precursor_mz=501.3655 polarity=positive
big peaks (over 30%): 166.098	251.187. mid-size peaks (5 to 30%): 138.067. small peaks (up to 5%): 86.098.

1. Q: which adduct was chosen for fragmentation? [2M+H]+
2. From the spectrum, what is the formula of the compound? C13H22N4O
3. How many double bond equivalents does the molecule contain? 5
4. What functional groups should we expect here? urea; pyrazole
5. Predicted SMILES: C1CC1N(CC)C(=O)Nc1c(C)nn(CC)c1C
6. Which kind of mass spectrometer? Bruker timsTOF Pro 2
7. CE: 20/40/60 eV combined
8. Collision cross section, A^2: 225.3
